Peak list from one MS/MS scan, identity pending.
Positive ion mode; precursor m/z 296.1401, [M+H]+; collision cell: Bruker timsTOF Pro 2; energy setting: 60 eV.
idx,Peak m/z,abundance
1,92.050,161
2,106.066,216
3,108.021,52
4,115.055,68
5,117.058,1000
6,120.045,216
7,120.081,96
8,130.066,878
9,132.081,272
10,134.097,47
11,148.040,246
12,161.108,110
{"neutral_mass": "295.1321", "formula": "C17H17N3O2", "rdbe": "11", "smiles": "Oc1ccc2nc(CN3CCC(c4cccnc4)C3)oc2c1"}
